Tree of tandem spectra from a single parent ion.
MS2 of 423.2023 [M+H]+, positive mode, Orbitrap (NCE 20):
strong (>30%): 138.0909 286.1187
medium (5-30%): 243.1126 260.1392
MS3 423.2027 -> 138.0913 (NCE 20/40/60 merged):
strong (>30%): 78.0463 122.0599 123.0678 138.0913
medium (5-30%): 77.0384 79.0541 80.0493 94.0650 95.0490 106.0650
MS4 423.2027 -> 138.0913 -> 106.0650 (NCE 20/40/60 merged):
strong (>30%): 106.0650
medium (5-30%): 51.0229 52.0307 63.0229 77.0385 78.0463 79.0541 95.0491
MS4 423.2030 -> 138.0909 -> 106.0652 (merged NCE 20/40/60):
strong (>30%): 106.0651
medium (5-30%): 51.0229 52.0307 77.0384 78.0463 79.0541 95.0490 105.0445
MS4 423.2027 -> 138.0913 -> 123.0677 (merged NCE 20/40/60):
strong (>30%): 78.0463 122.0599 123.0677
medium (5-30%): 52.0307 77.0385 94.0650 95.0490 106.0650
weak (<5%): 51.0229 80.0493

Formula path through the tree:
C23H27N4O4+ -(C15H15N3O3)-> C8H12NO+ -(CH4O)-> C7H8N+
C23H27N4O4+ -(C15H15N3O3)-> C8H12NO+ -(CH4O)-> C7H8N+
C23H27N4O4+ -(C15H15N3O3)-> C8H12NO+ -(CH3)-> C7H9NO+
Formula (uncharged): C23H26N4O4. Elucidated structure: CCOc1ccc(-c2ccc(=O)n(CCNC(=O)Nc3cc(C)ccc3OC)n2)cc1.
